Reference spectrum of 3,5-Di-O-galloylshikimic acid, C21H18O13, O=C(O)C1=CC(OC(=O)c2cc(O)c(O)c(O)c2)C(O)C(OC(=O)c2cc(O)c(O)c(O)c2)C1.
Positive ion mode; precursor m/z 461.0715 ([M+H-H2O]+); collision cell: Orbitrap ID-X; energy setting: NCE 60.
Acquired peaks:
79.0176 -> I=10 | 125.0233 -> I=9 | 143.0339 -> I=21 | 153.0181 -> I=100.
